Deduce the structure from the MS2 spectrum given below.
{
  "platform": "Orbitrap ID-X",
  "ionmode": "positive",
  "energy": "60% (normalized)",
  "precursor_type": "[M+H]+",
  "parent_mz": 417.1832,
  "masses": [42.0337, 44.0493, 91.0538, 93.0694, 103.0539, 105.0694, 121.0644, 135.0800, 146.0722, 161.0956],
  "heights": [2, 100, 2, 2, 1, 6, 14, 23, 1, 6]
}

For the [M+H]+ case the neutral comes to 417.1832 - 1.0073 = 416.1759 Da.
formula_candidates=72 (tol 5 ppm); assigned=C22H28N2O4S; error=-2.5 ppm; rdbe=10
Major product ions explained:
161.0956 C11H13O+, loss of C11H16N2O3S
135.0800 C9H11O+, loss of C13H18N2O3S
121.0644 C8H9O+, loss of C14H20N2O3S; methoxybenzyl
105.0694 C8H9+, loss of C14H20N2O4S
44.0493 C2H6N+, loss of C20H23NO4S
Putative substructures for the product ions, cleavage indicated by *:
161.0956 *CCCc1cc(OC)ccc1C*
105.0694 *c1ccc(C(*)C)cc1
Answer: C22H28N2O4S, CCS(=O)(=O)c1ccc(C(C)NC(=O)N2CCCc3cc(OC)ccc3C2)cc1
